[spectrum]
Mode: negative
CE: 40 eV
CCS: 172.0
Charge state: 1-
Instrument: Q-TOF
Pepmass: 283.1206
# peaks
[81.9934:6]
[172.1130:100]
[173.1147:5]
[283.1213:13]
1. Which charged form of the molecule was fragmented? [M-H]-
2. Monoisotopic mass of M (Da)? 284.1273
3. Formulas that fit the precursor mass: C15H16N4O2 (+1.9 ppm), C10H16F4N4O (+6.5 ppm), C14H20O6 (+6.6 ppm), C12H22F2O3S (+7.4 ppm), C12H20N4O2S (-9.9 ppm); 25 CHNOPSFCl formulas within 10 ppm
4. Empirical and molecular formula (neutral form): C15H16N4O2
5. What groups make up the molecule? amide; benzene ring
6. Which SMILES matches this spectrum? C(=O)(c1nc(=O)[nH][nH]1)N1CC2(CCCC2)c2ccccc21
